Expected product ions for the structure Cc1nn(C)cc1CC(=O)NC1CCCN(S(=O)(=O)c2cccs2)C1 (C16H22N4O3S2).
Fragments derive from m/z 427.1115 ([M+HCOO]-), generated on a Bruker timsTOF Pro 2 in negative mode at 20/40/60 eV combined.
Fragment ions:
mz=116.0377 relInt=4; mz=152.0840 relInt=3 ann=C7H10N3O-; mz=161.9670 relInt=6 ann=C4H4NO2S2-; mz=245.0421 relInt=39 ann=C9H13N2O2S2-; mz=381.1075 relInt=100 ann=C16H21N4O3S2-; mz=382.1045 relInt=4
